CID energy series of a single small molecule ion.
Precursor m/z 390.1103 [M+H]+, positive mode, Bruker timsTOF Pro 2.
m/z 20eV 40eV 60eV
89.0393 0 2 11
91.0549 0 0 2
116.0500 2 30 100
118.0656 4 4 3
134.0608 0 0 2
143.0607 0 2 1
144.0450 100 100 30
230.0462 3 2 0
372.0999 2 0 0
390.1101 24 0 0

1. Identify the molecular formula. C16H18F3N3O3S
2. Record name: N-[(1-trifluoromethanesulfonylpiperidin-4-yl)methyl]-1H-indole-7-carboxamide
3. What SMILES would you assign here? O=C(NCC1CCN(S(=O)(=O)C(F)(F)F)CC1)c1cccc2cc[nH]c12
